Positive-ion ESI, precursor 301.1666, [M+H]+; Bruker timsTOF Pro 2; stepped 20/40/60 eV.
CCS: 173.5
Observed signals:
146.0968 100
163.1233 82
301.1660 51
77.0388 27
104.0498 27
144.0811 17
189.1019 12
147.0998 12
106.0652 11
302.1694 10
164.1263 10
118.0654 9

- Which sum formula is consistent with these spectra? C16H20N4O2
- Please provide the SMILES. Cc1noc(C)c1NC(=O)NC1CCN(c2ccccc2)C1
